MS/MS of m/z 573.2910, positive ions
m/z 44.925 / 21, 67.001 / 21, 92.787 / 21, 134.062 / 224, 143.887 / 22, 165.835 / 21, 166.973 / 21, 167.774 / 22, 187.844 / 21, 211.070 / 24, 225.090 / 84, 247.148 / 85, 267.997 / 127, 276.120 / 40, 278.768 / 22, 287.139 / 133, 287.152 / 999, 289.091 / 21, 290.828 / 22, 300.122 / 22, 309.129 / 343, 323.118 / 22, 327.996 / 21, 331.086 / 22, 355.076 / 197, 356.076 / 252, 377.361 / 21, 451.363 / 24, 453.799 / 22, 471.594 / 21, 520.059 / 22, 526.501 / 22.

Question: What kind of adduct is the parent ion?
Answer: [2M+H]+
Question: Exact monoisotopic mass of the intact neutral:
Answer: 286.1430
Question: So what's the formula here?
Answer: C15H18N4O2
Question: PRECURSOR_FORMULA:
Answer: C30H37N8O4+
Question: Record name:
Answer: 3-({[(5-cyclopropyl-1,3,4-oxadiazol-2-yl)methyl](methyl)amino}methyl)benzamide
Question: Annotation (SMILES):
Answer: CN(Cc1cccc(C(N)=O)c1)Cc1nnc(C2CC2)o1
Question: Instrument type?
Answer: Bruker timsTOF Pro 2
Question: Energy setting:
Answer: stepped 20/40/60 eV
Question: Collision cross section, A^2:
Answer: 226.8
